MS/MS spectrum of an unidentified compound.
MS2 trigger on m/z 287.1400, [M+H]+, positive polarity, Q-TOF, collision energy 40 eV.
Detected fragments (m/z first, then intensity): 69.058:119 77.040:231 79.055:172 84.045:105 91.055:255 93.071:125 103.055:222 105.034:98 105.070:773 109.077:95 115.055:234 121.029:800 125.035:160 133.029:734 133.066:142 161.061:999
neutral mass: 286.1317
precursor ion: C16H19N2O3+
diagnostic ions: 77.040 = phenyl
formula: C16H18N2O3
rdbe: 9
smiles: C(#N)CC1(O)CCN(C(=O)c2ccccc2OCC=C)C1
